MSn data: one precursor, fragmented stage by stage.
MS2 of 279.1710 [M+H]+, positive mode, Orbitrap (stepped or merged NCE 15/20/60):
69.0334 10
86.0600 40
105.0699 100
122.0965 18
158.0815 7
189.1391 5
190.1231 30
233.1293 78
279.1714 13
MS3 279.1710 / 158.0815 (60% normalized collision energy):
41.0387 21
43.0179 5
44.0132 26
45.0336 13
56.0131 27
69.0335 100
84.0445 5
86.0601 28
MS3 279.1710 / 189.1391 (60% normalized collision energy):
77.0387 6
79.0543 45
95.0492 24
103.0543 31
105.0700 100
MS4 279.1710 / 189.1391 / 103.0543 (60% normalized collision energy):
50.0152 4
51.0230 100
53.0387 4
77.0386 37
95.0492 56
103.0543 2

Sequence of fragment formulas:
C15H23N2O3+, minus C8H11N gives C7H12NO3+
C15H23N2O3+, minus C3H6O3 gives C12H17N2+, minus C4H10N2 gives C8H7+
Question: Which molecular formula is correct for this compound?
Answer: C15H22N2O3
Question: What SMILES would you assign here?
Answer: CCOC(=O)NCCCC(=O)NCCc1ccccc1
Question: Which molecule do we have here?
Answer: santacruzamate A
